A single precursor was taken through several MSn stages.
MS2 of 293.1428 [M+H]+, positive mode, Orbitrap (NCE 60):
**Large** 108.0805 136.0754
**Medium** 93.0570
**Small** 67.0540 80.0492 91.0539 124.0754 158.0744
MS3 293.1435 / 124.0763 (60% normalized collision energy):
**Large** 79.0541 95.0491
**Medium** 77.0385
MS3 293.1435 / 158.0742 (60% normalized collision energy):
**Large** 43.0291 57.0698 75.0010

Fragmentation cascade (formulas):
C14H21N4OS+, minus C7H11N3S gives C7H10NO+
C14H21N4OS+, minus C8H9NO gives C6H12N3S+
What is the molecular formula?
C14H20N4OS
SMILES:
Cc1cc(C)c(CNc2nc(C(C)(C)C)ns2)c(=O)[nH]1
